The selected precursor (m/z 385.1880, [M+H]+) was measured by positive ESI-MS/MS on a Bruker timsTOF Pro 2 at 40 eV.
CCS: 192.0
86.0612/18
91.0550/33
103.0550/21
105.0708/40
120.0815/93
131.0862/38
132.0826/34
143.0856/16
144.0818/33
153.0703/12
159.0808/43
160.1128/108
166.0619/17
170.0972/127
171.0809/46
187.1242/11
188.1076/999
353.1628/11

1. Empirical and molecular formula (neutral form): C20H24N4O4
2. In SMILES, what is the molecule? COCCn1nc(C(=O)NC(CN2CCCC2=O)c2ccccc2)ccc1=O
